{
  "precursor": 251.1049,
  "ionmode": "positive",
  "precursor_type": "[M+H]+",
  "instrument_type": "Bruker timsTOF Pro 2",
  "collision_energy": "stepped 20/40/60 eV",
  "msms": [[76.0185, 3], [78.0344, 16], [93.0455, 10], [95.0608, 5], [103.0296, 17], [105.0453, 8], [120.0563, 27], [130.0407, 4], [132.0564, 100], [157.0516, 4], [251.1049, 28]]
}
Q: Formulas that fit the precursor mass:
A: C10H19O5P (+2.5 ppm), C15H13F3 (+2.8 ppm), C13H10N6 (+3.7 ppm), C10H16F2N2OS (+9.9 ppm); 19 CHNOPSFCl formulas within 10 ppm
Q: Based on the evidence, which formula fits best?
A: C13H10N6
Q: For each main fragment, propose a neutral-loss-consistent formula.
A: 132.0564 C7H6N3+; 120.0563 C6H6N3+; 103.0296 C6H3N2+
Q: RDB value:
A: 12
Q: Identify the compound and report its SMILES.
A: N#Cc1cccnc1NCc1nnc2ccccn12
